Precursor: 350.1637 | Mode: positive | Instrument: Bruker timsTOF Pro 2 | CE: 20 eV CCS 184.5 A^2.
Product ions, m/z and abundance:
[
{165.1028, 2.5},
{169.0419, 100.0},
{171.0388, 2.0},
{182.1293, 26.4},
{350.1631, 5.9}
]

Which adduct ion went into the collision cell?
[M+H]+
Monoisotopic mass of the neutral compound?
349.1557
What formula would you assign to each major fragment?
182.1293 C9H16N3O+, 169.0419 C9H10ClO+
Which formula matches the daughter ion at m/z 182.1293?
C9H16N3O+
What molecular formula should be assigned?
C18H24ClN3O2
Detected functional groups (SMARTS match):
methoxy, secondary amine, benzene ring, aryl chloride
Structure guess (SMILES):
COc1ccc(C(C)NC2CCC(Cc3nnc(C)o3)C2)cc1Cl
